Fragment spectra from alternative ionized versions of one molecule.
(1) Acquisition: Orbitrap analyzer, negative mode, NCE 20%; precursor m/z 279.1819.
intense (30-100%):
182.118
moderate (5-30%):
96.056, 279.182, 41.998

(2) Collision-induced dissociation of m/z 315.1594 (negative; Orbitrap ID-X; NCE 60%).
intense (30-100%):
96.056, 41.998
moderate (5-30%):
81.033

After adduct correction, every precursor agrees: 280.1892 from 279.1819 as [M-H]-, 280.1900 from 315.1594 as [M+Cl]-.
1. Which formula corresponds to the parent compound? C14H24N4O2
2. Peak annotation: from the [M-H]- precursor, 182.118 C10H16NO2-, 96.056 C4H6N3-, 41.998 CNO-
3. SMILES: OCC(C)(NC(=O)Nc1ccnn1C)C1CCCCC1
